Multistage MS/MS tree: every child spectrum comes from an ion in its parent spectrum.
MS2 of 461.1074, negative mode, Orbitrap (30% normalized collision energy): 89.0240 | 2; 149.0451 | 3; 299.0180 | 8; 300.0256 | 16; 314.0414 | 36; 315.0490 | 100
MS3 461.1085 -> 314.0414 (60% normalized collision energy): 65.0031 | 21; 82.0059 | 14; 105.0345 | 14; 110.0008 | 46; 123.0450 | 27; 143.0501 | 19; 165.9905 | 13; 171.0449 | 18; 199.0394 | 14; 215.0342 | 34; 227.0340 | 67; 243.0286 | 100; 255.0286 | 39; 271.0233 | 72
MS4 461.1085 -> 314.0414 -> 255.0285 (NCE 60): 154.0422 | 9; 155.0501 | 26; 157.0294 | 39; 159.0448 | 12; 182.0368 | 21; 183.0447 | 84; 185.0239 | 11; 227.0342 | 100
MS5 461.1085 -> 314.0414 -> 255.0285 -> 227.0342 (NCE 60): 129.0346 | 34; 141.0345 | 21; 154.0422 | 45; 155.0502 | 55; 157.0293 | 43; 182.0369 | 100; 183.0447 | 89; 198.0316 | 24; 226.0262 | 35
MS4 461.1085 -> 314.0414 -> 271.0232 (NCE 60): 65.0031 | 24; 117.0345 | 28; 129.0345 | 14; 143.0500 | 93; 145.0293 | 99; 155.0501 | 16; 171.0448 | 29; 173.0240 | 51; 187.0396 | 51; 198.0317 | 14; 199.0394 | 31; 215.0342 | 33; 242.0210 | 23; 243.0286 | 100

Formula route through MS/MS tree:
C22H21O11- -(C6H11O4)-> C16H10O7- -(C2H3O2)-> C14H7O5- -(CO)-> C13H7O4-
C22H21O11- -(C6H11O4)-> C16H10O7- -(C2H3O)-> C14H7O6-
1. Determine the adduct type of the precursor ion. [M-H]-
2. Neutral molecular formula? C22H22O11
3. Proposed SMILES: COc1cc(O)c2c(=O)c(OC3OC(C)C(O)C(O)C3O)c(-c3ccc(O)cc3)oc2c1O
